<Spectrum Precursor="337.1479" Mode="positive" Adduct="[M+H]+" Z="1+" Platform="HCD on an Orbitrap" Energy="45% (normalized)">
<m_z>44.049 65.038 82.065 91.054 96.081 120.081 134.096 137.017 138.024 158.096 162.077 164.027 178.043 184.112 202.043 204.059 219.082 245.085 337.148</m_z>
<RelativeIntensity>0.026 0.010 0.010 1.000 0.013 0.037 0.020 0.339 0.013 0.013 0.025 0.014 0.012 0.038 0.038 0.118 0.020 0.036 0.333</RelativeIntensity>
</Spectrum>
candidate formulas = C18H22ClFN2O (+0.5 ppm), C19H20N4S (-0.7 ppm), C16H26F2OS2 (+3.9 ppm); 28 CHNOPSFCl formulas within 5 ppm
formula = C19H20N4S
smiles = c1ccc(CN2CC3CN(c4nc5cnccc5s4)CC3C2)cc1
